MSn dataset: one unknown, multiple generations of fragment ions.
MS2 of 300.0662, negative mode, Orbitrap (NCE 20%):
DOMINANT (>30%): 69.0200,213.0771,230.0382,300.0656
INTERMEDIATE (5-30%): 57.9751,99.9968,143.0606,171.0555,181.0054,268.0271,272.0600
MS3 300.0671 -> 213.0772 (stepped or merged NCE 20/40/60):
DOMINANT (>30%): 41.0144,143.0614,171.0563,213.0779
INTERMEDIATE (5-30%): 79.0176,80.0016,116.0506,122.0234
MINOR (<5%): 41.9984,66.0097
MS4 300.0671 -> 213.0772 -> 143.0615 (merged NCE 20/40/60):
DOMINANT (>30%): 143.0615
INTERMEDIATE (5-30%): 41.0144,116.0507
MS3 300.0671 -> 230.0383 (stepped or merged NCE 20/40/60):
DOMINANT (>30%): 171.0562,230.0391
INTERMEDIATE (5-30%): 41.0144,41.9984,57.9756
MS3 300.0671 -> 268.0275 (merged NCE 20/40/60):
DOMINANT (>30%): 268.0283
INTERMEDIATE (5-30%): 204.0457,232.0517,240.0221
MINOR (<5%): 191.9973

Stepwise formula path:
C12H10N7OS- -(CH2N4)-> C11H8N3OS-
{"adduct": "[M-H]-", "formula": "C12H11N7OS", "smiles": "O=C(Nc1nncs1)C(Cc1ccccc1)n1cnnn1"}
